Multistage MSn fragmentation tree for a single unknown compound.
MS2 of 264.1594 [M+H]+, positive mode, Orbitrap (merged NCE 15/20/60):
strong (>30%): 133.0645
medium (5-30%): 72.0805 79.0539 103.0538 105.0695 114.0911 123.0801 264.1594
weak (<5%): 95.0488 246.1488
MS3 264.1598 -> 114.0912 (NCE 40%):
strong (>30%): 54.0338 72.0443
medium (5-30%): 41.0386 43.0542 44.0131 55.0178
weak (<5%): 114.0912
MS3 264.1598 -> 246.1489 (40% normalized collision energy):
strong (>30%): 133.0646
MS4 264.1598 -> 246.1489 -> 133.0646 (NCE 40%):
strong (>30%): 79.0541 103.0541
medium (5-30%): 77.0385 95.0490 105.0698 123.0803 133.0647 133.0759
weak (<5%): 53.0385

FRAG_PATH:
C15H22NO3+ -(C9H10O2)-> C6H12NO+
C15H22NO3+ -(H2O)-> C15H20NO2+ -(C6H11NO)-> C9H9O+
Give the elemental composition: C15H21NO3. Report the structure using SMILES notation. CCc1ccc(C(=O)N(CCC(=O)O)C(C)C)cc1.
